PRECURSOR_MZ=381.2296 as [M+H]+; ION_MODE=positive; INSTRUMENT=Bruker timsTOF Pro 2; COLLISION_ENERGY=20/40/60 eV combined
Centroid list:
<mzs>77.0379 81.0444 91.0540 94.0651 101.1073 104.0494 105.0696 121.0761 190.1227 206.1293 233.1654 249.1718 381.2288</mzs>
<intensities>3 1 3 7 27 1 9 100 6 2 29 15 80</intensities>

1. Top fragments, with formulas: 233.1654 C14H21N2O+, 121.0761 C7H9N2+, 101.1073 C5H13N2+
2. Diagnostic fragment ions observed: 91.0540 = benzyl/tropylium, 77.0379 = phenyl
3. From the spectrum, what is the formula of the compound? C22H28N4O2
4. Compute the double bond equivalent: 11
5. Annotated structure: O=C(CCc1ccccc1)N1CCCN(C(=O)C2CCCc3[nH]ncc32)CC1
